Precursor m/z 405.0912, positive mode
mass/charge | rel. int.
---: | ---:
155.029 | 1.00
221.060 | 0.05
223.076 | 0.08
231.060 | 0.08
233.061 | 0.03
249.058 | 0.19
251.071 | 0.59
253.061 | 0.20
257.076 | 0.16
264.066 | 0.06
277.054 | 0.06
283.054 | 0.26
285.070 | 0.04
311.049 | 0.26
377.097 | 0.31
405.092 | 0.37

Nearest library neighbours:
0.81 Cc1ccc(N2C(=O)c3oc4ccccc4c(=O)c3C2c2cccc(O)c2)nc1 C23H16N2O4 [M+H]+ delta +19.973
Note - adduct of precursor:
[M+H]+
Formula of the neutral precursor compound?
C22H16N2O4S
Report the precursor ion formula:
C22H17N2O4S+
Fragment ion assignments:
377.097 C21H17N2O3S+, 311.049 C16H11N2O3S+, 283.054 C15H11N2O2S+, 251.071 C16H11O3+, 155.029 C6H7N2OS+
Functional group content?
lactam, phenol, benzene ring, thiazole
Structure, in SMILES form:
Cc1nc(N2C(=O)c3oc4ccccc4c(=O)c3C2c2cccc(O)c2)sc1C
Which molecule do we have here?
2-(4,5-dimethyl-1,3-thiazol-2-yl)-1-(3-hydroxyphenyl)-1H,2H,3H,9H-chromeno[2,3-c]pyrrole-3,9-dione
Instrument:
Bruker timsTOF Pro 2
Energy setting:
40 eV
CCS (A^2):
194.3
